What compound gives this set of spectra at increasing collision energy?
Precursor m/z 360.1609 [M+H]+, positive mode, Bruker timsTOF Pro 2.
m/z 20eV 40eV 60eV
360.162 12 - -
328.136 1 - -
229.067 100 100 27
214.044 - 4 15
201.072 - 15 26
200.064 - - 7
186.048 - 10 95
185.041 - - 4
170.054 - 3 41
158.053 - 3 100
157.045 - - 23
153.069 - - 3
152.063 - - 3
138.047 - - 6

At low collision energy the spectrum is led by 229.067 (C14H10FO2+); at high energy, 158.053 (C11H7F+) takes over.
Q: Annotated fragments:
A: 229.067 C14H10FO2+; 214.044 C13H7FO2+; 201.072 C13H10FO+; 186.048 C12H7FO+; 170.054 C12H7F+; 158.053 C11H7F+; 157.045 C11H6F+
Q: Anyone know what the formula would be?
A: C20H22FNO4
Q: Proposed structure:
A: C1C(COC)OCCN1C(=O)c1ccc(-c2ccc(OC)cc2)cc1F
